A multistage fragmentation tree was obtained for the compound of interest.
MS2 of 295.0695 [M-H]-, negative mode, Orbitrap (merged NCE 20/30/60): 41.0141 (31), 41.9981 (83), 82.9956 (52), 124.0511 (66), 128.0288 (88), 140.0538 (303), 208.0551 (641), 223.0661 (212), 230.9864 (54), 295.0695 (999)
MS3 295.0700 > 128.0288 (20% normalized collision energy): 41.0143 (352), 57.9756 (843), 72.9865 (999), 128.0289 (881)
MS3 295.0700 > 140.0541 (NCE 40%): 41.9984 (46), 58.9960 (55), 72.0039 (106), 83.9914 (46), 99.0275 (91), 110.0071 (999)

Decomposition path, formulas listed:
C12H15N4OS2- -(C8H9NOS)-> C4H6N3S-
C12H15N4OS2- -(C5H5N3OS)-> C7H10NS-
{"formula": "C12H16N4OS2", "smiles": "CCc1nnc(NC(=O)N(C)C(C)c2cccs2)s1"}
